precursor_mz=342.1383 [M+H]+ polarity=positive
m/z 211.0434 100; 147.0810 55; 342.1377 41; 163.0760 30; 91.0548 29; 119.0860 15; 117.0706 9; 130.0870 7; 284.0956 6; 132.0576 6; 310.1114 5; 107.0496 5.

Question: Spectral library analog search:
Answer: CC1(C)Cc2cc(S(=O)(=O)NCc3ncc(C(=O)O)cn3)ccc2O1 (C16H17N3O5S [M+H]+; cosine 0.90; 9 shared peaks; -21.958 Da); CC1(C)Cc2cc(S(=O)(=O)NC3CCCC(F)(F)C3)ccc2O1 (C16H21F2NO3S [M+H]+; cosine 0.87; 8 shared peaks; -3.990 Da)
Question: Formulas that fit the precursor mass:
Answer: C8H19F4N5O5 (-3.5 ppm), C16H23NO5S (+3.9 ppm), C14H25F2NO2S2 (+4.5 ppm), C18H20N3O2P (+5.0 ppm), C16H24ClN3OS (-5.4 ppm); 51 CHNOPSFCl formulas within 10 ppm
Question: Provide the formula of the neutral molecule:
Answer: C16H23NO5S
Question: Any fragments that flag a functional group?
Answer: 91.0548 = benzyl/tropylium
Question: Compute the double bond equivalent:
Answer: 6
Question: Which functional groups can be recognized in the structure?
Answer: methoxy; sulfonamide; benzene ring; morpholine
Question: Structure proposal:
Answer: O=S(=O)(c1ccc2c(c1)CC(C)(C)O2)N1CCOC(COC)C1
Question: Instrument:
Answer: Bruker timsTOF Pro 2
Question: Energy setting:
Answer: 20/40/60 eV combined
